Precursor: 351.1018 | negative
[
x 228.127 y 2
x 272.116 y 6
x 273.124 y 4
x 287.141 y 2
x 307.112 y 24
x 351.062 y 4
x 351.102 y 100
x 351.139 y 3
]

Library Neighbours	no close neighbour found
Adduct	[M-H]-
Neutral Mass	352.1093
Candidate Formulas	C11H18ClF5N4O (+0.4 ppm), C16H20N2O5S (-0.6 ppm), C9H14F6N6O2 (+2.4 ppm), C9H23ClFN4O5P (+3.4 ppm); 53 CHNOPSFCl formulas within 5 ppm
Formula	C16H20N2O5S
Fragments	307.112 C15H19N2O3S-, 273.124 C15H17N2O3-, 272.116 C15H16N2O3-
Groups	carboxylic acid, amide, aniline nitrogen, sulfonamide, benzene ring, piperidine
Smiles	CS(=O)(=O)N1CCc2cc(C(=O)N3CCCC(C(=O)O)C3)ccc21
Instrument	Orbitrap ID-X
Collision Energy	NCE 20%
